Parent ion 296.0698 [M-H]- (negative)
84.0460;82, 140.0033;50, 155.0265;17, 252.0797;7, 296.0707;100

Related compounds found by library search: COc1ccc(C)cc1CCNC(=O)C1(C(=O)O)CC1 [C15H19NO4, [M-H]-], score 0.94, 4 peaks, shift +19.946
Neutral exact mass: 297.0768
Composition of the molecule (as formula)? C14H16ClNO4
Annotated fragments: 252.0797 C13H15ClNO2-, 155.0265 C8H8ClO-, 140.0033 C7H5ClO-, 84.0460 C4H6NO-
What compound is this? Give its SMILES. c1(Cl)cc(OC)ccc1CCNC(=O)C1(C(=O)O)CC1
MS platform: Bruker timsTOF Pro 2
CE: 20/40/60 eV combined
CCS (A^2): 170.2
